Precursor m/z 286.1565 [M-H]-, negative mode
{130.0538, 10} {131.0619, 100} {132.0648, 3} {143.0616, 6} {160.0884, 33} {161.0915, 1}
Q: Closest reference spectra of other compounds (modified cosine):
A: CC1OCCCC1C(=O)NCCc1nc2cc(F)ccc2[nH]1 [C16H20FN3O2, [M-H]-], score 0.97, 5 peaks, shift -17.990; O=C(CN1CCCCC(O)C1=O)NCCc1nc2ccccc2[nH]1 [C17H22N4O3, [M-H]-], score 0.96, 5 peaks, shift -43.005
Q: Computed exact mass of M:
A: 287.1634
Q: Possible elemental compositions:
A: C8H23ClFN7O (+0.4 ppm), C7H23FN7O2P (+1.0 ppm), C16H21N3O2 (+1.4 ppm); 14 CHNOPSFCl formulas within 10 ppm
Q: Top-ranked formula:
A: C16H21N3O2
Q: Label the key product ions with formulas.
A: 160.0884 C9H10N3-, 131.0619 C8H7N2-, 130.0538 C8H6N2-
Q: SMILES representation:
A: CC1OCCCC1C(=O)NCCc1nc2ccccc2[nH]1
Q: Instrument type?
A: Bruker timsTOF Pro 2
Q: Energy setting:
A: 40 eV
Q: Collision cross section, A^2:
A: 171.0
